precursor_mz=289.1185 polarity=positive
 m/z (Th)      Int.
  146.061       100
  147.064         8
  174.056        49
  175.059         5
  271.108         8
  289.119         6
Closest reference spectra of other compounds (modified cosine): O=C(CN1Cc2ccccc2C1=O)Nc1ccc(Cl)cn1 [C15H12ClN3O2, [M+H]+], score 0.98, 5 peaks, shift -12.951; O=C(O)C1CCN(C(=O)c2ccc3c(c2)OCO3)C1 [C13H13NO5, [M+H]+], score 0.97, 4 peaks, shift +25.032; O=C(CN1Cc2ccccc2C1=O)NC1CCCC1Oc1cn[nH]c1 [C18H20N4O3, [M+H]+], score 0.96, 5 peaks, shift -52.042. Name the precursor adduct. [M+H]+. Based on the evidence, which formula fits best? C15H16N2O4. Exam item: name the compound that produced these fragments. (1s,3s)-3-[2-(1-oxo-2,3-dihydro-1H-isoindol-2-yl)acetamido]cyclobutane-1-carboxylic acid. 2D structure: O=C(CN1Cc2ccccc2C1=O)NC1CC(C(=O)O)C1. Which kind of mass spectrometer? Bruker timsTOF Pro 2. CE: 20 eV. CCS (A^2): 167.7.
